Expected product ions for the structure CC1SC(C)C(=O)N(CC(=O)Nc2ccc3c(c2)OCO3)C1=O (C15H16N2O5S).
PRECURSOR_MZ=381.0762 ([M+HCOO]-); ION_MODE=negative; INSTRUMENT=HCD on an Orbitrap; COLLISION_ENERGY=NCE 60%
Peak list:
41.9980 (202, CNO-), 44.9977 (105, CHO2-), 115.0215 (195, C5H7OS-), 123.0319 (262, C6H5NO2-), 124.0397 (999, C6H6NO2-), 134.0240 (389, C7H4NO2-), 136.0396 (100, C7H6NO2-), 138.0553 (740, C7H8NO2-), 162.0183 (118, C8H4NO3-), 164.0350 (89, C8H6NO3-), 191.0451 (182, C9H7N2O3-), 219.0399 (259, C10H7N2O4-)
